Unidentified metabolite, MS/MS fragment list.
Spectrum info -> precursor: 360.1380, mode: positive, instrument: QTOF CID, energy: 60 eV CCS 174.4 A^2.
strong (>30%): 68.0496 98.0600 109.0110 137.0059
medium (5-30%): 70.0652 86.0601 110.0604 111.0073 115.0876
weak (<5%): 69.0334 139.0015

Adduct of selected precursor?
[M+H]+
What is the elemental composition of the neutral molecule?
C18H21N3O3S
Predicted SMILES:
Cc1noc(C)c1CSc1ccccc1C(=O)N1CCC(C(N)=O)C1
Proper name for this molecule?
1-(2-{[(3,5-dimethyl-1,2-oxazol-4-yl)methyl]sulfanyl}benzoyl)pyrrolidine-3-carboxamide
